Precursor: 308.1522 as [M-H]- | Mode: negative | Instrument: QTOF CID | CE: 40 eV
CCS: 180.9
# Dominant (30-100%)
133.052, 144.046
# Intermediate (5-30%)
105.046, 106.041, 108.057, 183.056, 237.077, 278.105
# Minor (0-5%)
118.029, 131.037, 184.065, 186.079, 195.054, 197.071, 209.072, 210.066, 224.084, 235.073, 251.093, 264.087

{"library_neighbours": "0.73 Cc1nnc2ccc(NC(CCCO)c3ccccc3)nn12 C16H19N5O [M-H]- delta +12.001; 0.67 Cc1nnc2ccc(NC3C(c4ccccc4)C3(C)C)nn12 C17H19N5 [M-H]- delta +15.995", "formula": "C17H19N5O", "fragments": "278.105 C15H12N5O-; 186.079 C9H8N5-; 144.046 C9H6NO-; 133.052 C6H5N4-", "smiles": "CCOc1ccc(C2CC2Nc2ccc3nnc(C)n3n2)cc1"}
